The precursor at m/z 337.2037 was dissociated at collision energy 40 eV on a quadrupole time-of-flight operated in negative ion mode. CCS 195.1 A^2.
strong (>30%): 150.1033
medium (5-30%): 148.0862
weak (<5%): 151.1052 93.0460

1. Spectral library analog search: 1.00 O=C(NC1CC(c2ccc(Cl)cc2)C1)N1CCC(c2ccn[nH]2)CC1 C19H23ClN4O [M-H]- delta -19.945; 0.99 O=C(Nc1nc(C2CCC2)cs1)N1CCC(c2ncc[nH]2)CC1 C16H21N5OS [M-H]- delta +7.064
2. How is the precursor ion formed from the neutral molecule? [M-H]-
3. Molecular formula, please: C20H26N4O
4. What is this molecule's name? N-[cyclobutyl(phenyl)methyl]-4-(1H-imidazol-4-yl)piperidine-1-carboxamide
5. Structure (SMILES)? O=C(NC(c1ccccc1)C1CCC1)N1CCC(c2c[nH]cn2)CC1
